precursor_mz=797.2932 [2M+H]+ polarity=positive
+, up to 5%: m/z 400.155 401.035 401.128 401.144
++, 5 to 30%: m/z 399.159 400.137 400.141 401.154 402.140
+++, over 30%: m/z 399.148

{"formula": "C20H22N4O3S", "precursor_ion": "C40H45N8O6S2+", "instrument": "Bruker timsTOF Pro 2", "collision_energy": "20 eV", "ccs": "286.4"}
